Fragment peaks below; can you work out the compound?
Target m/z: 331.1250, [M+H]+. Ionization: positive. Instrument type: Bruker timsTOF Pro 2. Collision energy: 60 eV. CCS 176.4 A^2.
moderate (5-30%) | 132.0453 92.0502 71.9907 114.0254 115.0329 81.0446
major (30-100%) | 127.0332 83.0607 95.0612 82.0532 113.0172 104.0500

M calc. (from [M+H]+): 331.1250 - 1.0073 = 330.1177 Da
Accurate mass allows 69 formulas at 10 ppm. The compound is C16H18N4O2S (+8.1 ppm, 10 rings plus double bonds).
The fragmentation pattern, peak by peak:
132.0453 C8H6NO+, loss of C8H13N3OS
127.0332 C5H7N2S+, loss of C11H12N2O2
114.0254 C4H6N2S+, loss of C12H13N2O2
113.0172 C4H5N2S+, loss of C12H14N2O2
104.0500 C7H6N+, loss of C9H13N3O2S
92.0502 C6H6N+, loss of C10H13N3O2S
83.0607 C4H7N2+, loss of C12H12N2O2S
82.0532 C4H6N2+, loss of C12H13N2O2S
71.9907 C2H2NS+, loss of C14H17N3O2
Substructures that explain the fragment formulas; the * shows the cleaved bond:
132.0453 *CC(=O)Nc1cccc(*)c1
127.0332 *CSc1nccn1C
114.0254 *Sc1nccn1C
113.0172 *Sc1nccn1C
Answer: C16H18N4O2S, Cn1ccnc1SCC(=O)Nc1cccc(C(=O)NC2CC2)c1
Isomers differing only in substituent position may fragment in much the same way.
